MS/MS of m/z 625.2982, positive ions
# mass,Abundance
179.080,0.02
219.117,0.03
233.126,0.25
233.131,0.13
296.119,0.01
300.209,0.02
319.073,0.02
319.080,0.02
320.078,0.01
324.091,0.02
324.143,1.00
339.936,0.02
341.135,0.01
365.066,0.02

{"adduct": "[2M+Na]+", "formula": "C15H19N5O2", "fragments": "324.143 C15H19N5NaO2+", "groups": "amide, pyridine", "smiles": "CN(CCn1cnnc1)C(=O)c1ccnc(OC2CCC2)c1", "instrument": "Bruker timsTOF Pro 2", "collision_energy": "stepped 20/40/60 eV", "ccs": "243.4"}
